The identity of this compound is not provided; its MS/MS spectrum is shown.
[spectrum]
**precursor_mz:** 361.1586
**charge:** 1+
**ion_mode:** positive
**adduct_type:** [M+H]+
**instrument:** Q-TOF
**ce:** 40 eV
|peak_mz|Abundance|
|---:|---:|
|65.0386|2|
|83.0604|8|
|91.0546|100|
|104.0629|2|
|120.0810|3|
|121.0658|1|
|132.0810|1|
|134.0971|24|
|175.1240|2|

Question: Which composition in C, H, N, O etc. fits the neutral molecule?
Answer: C19H24N2O3S
Question: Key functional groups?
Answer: tertiary amine; sulfonamide; benzene ring; piperazine
Question: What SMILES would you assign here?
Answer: CCOc1ccc(S(=O)(=O)N2CCN(Cc3ccccc3)CC2)cc1
